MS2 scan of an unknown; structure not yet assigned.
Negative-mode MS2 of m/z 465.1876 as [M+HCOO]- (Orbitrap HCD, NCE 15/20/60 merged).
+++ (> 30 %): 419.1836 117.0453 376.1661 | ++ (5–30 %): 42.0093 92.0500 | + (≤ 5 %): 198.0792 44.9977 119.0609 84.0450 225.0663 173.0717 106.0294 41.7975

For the [M+HCOO]- case the neutral comes to 465.1876 - 44.9982 = 420.1894 Da.
Accurate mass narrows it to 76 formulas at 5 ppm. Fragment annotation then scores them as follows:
C22H27ClF2N4 +0.4 ppm, 62%
C17H24F4N6O2 -0.7 ppm, 61%
C20H23F3N6O +2.0 ppm, 62%
C14H28N8O5S -2.2 ppm, 61%
C22H24N6O3 -3.8 ppm, 100%
Of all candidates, C22H24N6O3 explains the product ions best (-3.8 ppm, RDBE 14).
Top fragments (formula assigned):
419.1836 C22H23N6O3-, loss of formic acid from the adduct (CH2O2)
92.0500 C6H6N-, loss of C17H19N5O5
This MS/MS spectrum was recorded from COc1ccc(C2C(C(=O)NCc3nnnn3-c3ccccc3)CCC(=O)N2C)cc1, which has the formula C22H24N6O3.
